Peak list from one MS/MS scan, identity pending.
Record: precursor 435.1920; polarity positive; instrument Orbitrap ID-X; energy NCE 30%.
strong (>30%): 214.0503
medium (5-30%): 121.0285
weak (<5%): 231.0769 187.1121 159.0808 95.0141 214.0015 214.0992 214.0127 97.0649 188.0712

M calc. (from [M+H]+): 435.1920 - 1.0073 = 434.1847 Da
Entry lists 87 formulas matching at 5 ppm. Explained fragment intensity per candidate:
C16H28F2N8S2 +0.2 ppm, 88%
C18H26N8O3S -0.3 ppm, 99%
C25H26N2O5 +1.3 ppm, 99%
C22H27FN2O6 -1.4 ppm, 100%
C23H28F2N2O2S +1.8 ppm, 99%
Equal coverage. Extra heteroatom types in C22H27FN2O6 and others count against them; C25H26N2O5 stands (+1.3 ppm, RDBE 14).
Taking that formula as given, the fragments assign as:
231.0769 C12H11N2O3+, loss of C13H16O2
214.0503 C12H8NO3+, loss of C13H19NO2
121.0285 C7H5O2+, loss of C18H22N2O3
Parts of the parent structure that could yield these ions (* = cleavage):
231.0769 *NC(=O)c1ccc(NC(=O)c2ccco2)cc1
214.0503 *C(=O)c1ccc(NC(=O)c2ccco2)cc1
What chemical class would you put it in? Benzene and substituted derivatives / Anilides
Note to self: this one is o1cccc1C(=O)Nc1ccc(C(=O)NCC2(c3ccc(OC)cc3)CCOCC2)cc1, C25H26N2O5.
